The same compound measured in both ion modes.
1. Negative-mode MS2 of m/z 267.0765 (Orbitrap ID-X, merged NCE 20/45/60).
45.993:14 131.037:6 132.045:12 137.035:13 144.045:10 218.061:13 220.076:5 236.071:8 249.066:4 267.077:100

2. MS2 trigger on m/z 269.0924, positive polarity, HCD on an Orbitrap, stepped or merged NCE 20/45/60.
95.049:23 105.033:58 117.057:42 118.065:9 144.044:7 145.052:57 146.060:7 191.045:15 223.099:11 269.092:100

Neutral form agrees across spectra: 268.0838 from 267.0765 as [M-H]-; 268.0851 from 269.0924 as [M+H]+.
Top-ranked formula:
C15H12N2O3
For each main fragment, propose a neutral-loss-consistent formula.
from the [M+H]+ precursor, 223.099 C15H13NO+, 191.045 C9H7N2O3+, 145.052 C9H7NO+, 117.057 C8H7N+, 105.033 C7H5O+
Elucidated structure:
O=C(C=CNc1cccc([N+](=O)[O-])c1)c1ccccc1
